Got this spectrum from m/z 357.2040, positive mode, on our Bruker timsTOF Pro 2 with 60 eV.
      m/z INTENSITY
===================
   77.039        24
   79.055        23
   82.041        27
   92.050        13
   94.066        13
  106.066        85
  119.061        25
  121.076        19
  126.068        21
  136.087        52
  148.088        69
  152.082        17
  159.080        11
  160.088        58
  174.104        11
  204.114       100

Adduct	[M+H]+
Neutral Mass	356.1961
Precursor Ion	C18H25N6O2+
Fragments	204.114 C11H14N3O+; 160.088 C9H10N3+; 148.088 C8H10N3+; 136.087 C7H10N3+; 82.041 C3H4N3+
Formula	C18H24N6O2
Rdbe	10
Groups	alcohol; aniline nitrogen; pyrimidine
Smiles	C1CCc2ncnc(NCC3CC(c4nnc5n4CCOC5)CC3O)c21
